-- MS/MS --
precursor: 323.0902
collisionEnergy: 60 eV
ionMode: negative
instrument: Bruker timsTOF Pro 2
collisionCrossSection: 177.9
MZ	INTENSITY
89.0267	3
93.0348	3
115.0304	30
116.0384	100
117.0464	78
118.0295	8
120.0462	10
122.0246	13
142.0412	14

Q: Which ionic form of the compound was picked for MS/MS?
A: [M-H]-
Q: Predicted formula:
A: C15H12N6O3
Q: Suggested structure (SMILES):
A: O=C(NCc1ccc([N+](=O)[O-])cc1)c1cccc(-n2cnnn2)c1
